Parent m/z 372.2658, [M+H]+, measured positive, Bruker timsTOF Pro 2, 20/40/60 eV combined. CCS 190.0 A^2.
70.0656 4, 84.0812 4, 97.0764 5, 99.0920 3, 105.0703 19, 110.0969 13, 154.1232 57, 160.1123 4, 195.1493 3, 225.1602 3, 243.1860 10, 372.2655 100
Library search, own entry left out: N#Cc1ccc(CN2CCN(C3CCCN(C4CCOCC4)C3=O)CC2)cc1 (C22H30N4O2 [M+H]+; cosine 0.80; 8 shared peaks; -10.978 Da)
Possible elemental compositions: C15H33N9S (+1.5 ppm), C22H33N3O2 (+3.4 ppm), C19H37ClF3N (+5.0 ppm), C17H31F2N7 (-6.4 ppm); 22 CHNOPSFCl formulas within 10 ppm
Assigned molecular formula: C22H33N3O2
Major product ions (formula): 243.1860 C16H23N2+; 160.1123 C11H14N+; 154.1232 C9H16NO+; 110.0969 C7H12N+; 105.0703 C8H9+; 97.0764 C5H9N2+; 84.0812 C5H10N+; 70.0656 C4H8N+
Groups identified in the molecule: lactam, tertiary amine, benzene ring, piperazine
SMILES: C1CN(C2CCCN(C3CCOCC3)C2=O)CCN1CCc1ccccc1
